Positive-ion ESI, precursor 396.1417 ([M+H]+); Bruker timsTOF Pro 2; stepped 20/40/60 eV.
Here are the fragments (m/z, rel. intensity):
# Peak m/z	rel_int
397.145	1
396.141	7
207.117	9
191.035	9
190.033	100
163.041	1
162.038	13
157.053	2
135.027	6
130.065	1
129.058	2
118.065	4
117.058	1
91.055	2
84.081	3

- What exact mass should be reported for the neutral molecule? 395.1337
- Parent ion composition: C18H26N3O3S2+
- Propose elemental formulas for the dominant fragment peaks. 190.033 C10H8NOS+, 162.038 C9H8NS+
- What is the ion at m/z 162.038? C9H8NS+
- The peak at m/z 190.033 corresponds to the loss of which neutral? C8H18N2O2S
- Marker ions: 84.081 = tetrahydropyridinium (piperidine type)
- Which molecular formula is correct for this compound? C18H25N3O3S2
- Unsaturation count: 8
- Groups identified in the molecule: amide; sulfonamide; piperidine; thiophene
- Structure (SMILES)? CCN(C1CCN(C(=O)c2c[nH]cc2-c2ccc(C)s2)CC1)S(C)(=O)=O
- What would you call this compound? N-ethyl-N-{1-[4-(5-methylthiophen-2-yl)-1H-pyrrole-3-carbonyl]piperidin-4-yl}methanesulfonamide
